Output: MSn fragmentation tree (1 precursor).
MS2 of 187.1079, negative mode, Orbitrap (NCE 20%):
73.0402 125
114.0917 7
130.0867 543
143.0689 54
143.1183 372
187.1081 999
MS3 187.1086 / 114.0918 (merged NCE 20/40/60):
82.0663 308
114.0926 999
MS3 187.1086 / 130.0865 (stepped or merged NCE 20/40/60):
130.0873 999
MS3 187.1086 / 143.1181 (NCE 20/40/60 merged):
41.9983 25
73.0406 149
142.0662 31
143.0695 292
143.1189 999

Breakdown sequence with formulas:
C8H15N2O3-, minus C2H3NO2 gives C6H12NO-
C8H15N2O3-, minus C2H3NO gives C6H12NO2-
C8H15N2O3-, minus CO2 gives C7H15N2O-
- Name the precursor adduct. [M-H]-
- Which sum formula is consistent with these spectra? C8H16N2O3
- Structure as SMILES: C(CC(C)C)(NC(=O)CN)C(=O)O
- Which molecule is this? Glycyl-L-leucine
